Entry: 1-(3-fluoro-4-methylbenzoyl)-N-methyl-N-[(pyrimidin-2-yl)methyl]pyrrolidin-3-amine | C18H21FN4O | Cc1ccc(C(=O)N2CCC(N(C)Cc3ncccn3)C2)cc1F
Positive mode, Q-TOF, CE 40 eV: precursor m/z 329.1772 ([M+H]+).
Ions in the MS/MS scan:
strong (>30%): 137.041
medium (5-30%): 206.098 109.046 124.088
weak (<5%): 96.045 81.045 145.040 208.102 178.067 122.072
